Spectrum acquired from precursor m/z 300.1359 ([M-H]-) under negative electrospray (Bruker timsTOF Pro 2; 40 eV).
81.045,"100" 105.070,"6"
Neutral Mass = 301.1426
Formula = C16H19N3O3
Fragments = 105.070 C8H9-; 81.045 C4H5N2-
Rdbe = 9
Smiles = Cc1cc(C)cc(C(C)NC(=O)c2c(C(=O)O)cnn2C)c1
